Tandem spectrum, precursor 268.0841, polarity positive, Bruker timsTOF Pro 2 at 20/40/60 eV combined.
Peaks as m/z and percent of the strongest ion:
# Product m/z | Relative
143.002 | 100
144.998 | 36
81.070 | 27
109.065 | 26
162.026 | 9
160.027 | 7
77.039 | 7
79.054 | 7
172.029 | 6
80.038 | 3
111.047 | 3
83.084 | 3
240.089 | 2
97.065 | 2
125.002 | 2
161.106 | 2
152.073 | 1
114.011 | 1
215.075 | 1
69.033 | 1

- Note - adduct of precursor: [M+H-H2O]+
- What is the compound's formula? C12H16ClN3O3
- What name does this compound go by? 3-[(4-chloro-1-methyl-1H-pyrazol-5-yl)formamido]-2-(cyclopropylmethyl)propanoic acid
- Annotation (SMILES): Cn1ncc(Cl)c1C(=O)NCC(CC1CC1)C(=O)O
